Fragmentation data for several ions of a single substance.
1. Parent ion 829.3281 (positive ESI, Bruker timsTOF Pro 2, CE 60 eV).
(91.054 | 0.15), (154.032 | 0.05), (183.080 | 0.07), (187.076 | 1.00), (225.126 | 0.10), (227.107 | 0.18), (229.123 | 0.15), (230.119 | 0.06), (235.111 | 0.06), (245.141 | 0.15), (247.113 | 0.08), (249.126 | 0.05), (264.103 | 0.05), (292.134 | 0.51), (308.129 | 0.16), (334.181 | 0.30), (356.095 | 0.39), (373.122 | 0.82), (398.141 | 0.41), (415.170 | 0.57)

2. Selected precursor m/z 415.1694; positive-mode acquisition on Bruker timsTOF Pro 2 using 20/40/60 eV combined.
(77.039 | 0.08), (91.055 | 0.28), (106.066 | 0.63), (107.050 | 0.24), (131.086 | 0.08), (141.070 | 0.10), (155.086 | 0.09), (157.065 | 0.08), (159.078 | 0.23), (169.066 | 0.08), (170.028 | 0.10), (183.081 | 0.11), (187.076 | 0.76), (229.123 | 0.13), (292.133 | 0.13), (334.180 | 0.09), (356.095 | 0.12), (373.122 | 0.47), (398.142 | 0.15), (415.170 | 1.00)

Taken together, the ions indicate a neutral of 414.1604 from 829.3281 as [2M+H]+; 414.1621 from 415.1694 as [M+H]+.
formula	C22H26N2O4S
fragments	from the [M+H]+ precursor, 373.122 C19H21N2O4S+, 187.076 C12H11O2+, 107.050 C7H7O+, 106.066 C7H8N+, 91.055 C7H7+
smiles	CC(C)c1ccc2c(c1)C1(CCO2)CC1C(=O)NCc1ccc(S(N)(=O)=O)cc1
